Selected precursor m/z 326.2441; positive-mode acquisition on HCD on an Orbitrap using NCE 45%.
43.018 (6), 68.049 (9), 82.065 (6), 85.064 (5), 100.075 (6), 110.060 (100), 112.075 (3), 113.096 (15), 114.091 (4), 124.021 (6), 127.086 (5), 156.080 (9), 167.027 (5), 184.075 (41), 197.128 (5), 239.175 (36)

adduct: [M+H]+
neutral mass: 325.2365
formula: C17H31N3O3
fragments: 239.175 C13H23N2O2+, 197.128 C10H17N2O2+, 113.096 C7H13O+, 110.060 C6H8NO+, 100.075 C5H10NO+, 82.065 C5H8N+, 68.049 C4H6N+, 43.018 C2H3O+
smiles: CC(NC1CC(=O)N(CCN2CCOCC2)C1)C1(C)CCCO1
